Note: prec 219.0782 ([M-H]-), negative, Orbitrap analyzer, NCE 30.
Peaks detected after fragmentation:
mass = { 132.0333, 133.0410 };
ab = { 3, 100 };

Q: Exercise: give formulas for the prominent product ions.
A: 133.0410 C7H5N2O-
Q: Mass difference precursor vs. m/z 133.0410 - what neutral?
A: C4H6O2
Q: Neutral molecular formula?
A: C11H12N2O3
Q: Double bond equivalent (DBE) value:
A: 7
Q: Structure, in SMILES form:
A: O=C(O)CCCNc1nc2ccccc2o1
